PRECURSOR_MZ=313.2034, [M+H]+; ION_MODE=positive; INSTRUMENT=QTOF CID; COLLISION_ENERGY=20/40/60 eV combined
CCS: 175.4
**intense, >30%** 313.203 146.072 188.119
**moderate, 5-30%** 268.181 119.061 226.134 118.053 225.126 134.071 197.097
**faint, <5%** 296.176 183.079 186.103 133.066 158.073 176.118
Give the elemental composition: C18H24N4O
Deduced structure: n1(CCC)c(NC(=O)C2NCC23CCCC3)nc2ccccc21
